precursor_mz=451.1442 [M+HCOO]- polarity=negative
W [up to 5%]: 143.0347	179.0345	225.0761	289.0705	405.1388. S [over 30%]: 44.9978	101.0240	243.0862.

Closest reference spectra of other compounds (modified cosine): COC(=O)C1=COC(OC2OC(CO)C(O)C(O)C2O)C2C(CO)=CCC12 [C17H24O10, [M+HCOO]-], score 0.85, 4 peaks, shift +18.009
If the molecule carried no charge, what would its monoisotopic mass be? 406.1475
Elemental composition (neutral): C17H26O11
Top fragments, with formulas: 405.1388 C17H25O11-; 243.0862 C11H15O6-; 225.0761 C11H13O5-; 101.0240 C4H5O3-; 44.9978 CHO2-
Which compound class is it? Prenol lipids / Terpene glycosides
NP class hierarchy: Terpenoids > Monoterpenoids > Iridoids monoterpenoids
Structure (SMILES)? C1(CO)OC(OC2OC=C(C(=O)OC)C3C(O)CC(C)(O)C23)C(O)C(O)C1O
Library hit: Shanzhiside methyl ester
From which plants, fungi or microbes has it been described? Barleria lupulina, Lamium amplexicaule, Phlomoides rotata and 35 more
Instrument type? Orbitrap ID-X
CE: NCE 30
